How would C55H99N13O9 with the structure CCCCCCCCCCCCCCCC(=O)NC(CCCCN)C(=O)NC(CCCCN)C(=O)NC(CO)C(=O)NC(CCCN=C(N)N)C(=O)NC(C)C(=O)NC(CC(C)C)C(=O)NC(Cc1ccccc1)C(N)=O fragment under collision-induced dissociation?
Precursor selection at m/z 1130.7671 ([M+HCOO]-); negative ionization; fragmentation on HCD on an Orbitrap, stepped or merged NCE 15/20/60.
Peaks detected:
129.1026 100
166.0983 67
200.1396 66
201.1353 94
241.1338 100 C15H17N2O-
272.2072 67
1054.7446 74 C55H96N11O9-
1084.7566 99 C55H98N13O9-
